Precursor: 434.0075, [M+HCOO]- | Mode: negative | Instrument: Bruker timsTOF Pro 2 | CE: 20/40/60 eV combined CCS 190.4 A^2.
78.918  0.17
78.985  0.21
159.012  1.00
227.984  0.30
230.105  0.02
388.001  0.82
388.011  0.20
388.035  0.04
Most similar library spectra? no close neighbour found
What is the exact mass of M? 389.0097
Predicted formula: C15H17BrFNO3S
Main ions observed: 388.001 C15H16BrFNO3S-; 227.984 C9H8BrFN-; 159.012 C6H7O3S-; 78.985 CH3O2S-; 78.918 Br-
What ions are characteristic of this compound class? 78.918 = bromide
Q: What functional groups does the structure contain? amide; sulfone; benzene ring; aryl fluoride; aryl bromide
Elucidated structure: O=C(CC1CCS(=O)(=O)C1)N1CCCc2c(F)cc(Br)cc21
